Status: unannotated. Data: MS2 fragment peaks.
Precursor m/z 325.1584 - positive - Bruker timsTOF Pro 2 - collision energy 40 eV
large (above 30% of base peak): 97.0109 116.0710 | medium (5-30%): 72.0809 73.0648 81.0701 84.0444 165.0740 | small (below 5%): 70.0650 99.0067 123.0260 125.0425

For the [M+H]+ case the neutral comes to 325.1584 - 1.0073 = 324.1511 Da.
Of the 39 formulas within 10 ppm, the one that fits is C16H24N2O3S (+1.1 ppm, RDBE 6).
Given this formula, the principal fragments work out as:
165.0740 C10H13S+, loss of C6H12N2O3
116.0710 C5H10NO2+, loss of C11H15NOS
97.0109 C5H5S+, loss of C11H20N2O3
84.0444 C4H6NO+, loss of C12H19NO2S
81.0701 C6H9+, loss of C10H16N2O3S
73.0648 C4H9O+, loss of C12H16N2O2S
72.0809 C4H10N+, loss of C12H15NO3S
Our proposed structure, COC(=O)NC(C)(C)C(=O)NCC1(c2cccs2)CCCC1, matches the formula C16H24N2O3S.
